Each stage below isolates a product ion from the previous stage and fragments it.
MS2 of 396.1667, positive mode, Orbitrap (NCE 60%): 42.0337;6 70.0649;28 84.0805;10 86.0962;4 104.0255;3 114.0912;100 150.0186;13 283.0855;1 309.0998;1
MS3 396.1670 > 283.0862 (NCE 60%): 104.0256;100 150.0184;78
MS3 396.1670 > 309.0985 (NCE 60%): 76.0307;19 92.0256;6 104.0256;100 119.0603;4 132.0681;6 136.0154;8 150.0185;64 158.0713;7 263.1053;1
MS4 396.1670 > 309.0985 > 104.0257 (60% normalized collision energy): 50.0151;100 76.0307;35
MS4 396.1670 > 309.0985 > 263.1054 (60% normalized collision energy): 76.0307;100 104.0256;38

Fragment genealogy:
C20H22N5O4+ -(C4H9NO)-> C16H13N4O3+ -(C9H9N4O2)-> C7H4O+
C20H22N5O4+ -(C4H9NO)-> C16H13N4O3+ -(NO2)-> C16H13N3O+
{"adduct": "[M+H]+", "formula": "C20H21N5O4", "class": "Organoheterocyclic compounds / Benzimidazoles", "smiles": "O=C(Nc1nc2ccccc2n1CCN1CCOCC1)c1cccc([N+](=O)[O-])c1", "name": "IRAK-1-4 Inhibitor I"}
